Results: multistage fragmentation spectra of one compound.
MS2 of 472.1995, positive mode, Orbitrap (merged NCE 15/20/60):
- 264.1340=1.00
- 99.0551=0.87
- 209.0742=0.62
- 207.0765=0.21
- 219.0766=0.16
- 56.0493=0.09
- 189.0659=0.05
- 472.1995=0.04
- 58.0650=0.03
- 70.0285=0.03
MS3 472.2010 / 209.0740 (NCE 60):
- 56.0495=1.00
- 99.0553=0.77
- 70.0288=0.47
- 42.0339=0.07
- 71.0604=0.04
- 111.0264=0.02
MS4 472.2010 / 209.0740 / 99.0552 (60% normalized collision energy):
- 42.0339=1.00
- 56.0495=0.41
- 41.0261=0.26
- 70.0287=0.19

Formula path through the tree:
C23H30N5O4S+, minus C13H17N3O3 gives C10H13N2OS+, minus C6H6S gives C4H7N2O+
{"adduct": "[M+H]+", "formula": "C23H29N5O4S", "smiles": "CCN(Cc1nc2cc(OC)c(OC)cc2c(=O)[nH]1)C(=O)NCCN1CCc2sccc2C1"}
